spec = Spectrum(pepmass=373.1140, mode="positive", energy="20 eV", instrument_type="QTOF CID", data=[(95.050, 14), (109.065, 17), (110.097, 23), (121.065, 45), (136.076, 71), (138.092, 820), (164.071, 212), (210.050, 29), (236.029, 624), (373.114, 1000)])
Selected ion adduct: [M+H]+
Formulas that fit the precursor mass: C18H17FN4O2S (+3.0 ppm), C16H19F2N2O4P (+4.5 ppm), C23H17FN2S (-7.9 ppm), C9H16F3N8O3P (+8.6 ppm), C9H18ClF5N6O2 (-8.8 ppm); 129 CHNOPSFCl formulas within 10 ppm
Provide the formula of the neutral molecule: C18H17FN4O2S
How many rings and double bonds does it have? 12
Top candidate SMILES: Cc1ccc(F)cc1-c1nnc(NC(=O)N2CCCc3occc3C2)s1
